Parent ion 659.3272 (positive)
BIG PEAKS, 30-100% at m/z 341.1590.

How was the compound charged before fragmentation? [2M+Na]+. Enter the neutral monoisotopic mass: 318.1692. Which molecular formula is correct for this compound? C16H22N4O3. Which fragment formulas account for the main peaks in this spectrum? 341.1590 C16H22N4NaO3+. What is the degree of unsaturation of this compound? 8. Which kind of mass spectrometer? Bruker timsTOF Pro 2. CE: 20/40/60 eV combined. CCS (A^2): 242.2.
